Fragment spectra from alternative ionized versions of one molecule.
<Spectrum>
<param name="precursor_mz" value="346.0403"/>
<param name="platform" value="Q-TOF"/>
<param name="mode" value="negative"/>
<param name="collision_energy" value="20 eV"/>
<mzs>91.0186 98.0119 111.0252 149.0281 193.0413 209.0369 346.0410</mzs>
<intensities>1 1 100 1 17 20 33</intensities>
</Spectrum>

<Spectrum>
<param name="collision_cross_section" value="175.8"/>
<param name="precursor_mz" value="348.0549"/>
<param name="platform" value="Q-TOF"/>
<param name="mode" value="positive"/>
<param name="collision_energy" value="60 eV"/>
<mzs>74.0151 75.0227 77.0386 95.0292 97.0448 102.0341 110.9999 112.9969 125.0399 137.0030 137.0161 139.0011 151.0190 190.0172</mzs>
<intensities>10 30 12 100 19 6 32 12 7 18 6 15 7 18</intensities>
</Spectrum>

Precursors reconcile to 347.0476 from 346.0403 as [M-H]-; 347.0476 from 348.0549 as [M+H]+.
Question: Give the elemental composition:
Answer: C16H11ClFN3O3
Question: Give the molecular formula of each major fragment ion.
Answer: from the [M-H]- precursor, 111.0252 C6H4FO-
Question: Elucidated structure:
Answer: O=C(COc1ccc(F)cc1)Nc1nonc1-c1ccc(Cl)cc1
Question: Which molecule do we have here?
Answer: N-[4-(4-chlorophenyl)-1,2,5-oxadiazol-3-yl]-2-(4-fluorophenoxy)acetamide
